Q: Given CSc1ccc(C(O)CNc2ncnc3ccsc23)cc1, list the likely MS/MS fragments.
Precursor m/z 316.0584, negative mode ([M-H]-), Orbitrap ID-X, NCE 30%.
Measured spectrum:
pico 164.0279 intens. 100; pico 192.0228 intens. 42; pico 316.0575 intens. 42; pico 137.0172 intens. 32; pico 150.0123 intens. 30; pico 135.0015 intens. 28; pico 153.0371 intens. 11; pico 137.0061 intens. 10; pico 314.0419 intens. 4; pico 94.0405 intens. 4
